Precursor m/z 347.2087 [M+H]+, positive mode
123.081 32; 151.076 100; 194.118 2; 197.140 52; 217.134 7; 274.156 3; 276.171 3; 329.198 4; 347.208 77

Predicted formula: C18H26N4O3. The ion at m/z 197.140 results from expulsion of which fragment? C9H10O2. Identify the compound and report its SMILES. CCCc1n[nH]c(C2CN(C(=O)C(C)c3cc(C)oc3C)CCO2)n1. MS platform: Bruker timsTOF Pro 2. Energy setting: 20 eV. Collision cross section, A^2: 179.2.
